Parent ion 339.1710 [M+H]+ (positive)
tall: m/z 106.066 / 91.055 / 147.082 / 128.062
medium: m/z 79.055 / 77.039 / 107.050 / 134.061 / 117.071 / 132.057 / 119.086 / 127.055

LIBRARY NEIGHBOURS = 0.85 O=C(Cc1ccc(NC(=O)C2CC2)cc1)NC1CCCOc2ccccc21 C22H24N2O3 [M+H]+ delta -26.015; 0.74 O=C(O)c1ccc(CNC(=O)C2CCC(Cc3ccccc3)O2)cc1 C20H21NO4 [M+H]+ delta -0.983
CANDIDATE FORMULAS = C13H22N8OS (0.0 ppm), C20H22N2O3 (+2.0 ppm), C20H22F4 (-6.0 ppm), C15H28FO5P (-6.3 ppm), C15H28F2N2S2 (-7.3 ppm); 46 CHNOPSFCl formulas within 10 ppm
FORMULA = C20H22N2O3
SMILES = CC(=O)NCc1cccc(C(=O)NCCc2ccc3c(c2)CCO3)c1
INSTRUMENT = Bruker timsTOF Pro 2
COLLISION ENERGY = 60 eV
CCS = 180.9
